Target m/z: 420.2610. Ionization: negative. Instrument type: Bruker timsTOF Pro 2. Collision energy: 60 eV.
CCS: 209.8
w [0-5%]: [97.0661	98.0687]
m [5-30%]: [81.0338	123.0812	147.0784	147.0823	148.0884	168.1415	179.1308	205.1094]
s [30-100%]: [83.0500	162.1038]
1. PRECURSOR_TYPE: [M+HCOO]-
2. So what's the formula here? C20H33N5O2
3. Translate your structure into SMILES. C1(C)(C)CN(C(=O)NC2CCc3nnc(C(C)C)n3C2)CC2(CCCC2)O1
